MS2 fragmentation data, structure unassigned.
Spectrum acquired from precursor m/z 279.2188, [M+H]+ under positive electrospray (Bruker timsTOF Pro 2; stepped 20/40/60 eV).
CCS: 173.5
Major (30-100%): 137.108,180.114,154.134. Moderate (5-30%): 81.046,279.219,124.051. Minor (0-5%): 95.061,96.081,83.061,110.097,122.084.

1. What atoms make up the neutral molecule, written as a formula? C15H26N4O
2. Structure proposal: CC(C)Cn1ccnc1CNC(=O)NC1CCCC1C
